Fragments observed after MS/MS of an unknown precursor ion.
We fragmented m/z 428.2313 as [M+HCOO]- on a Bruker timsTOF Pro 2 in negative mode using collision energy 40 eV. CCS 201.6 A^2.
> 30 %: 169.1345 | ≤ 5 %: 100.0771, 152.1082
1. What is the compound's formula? C21H29N5O2
2. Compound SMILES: CC(C)NC(=O)C1CCCN(C(=O)NCc2cnn(Cc3ccccc3)c2)C1
3. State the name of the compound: (3R)-N1-[(1-benzyl-1H-pyrazol-4-yl)methyl]-N3-(propan-2-yl)piperidine-1,3-dicarboxamide
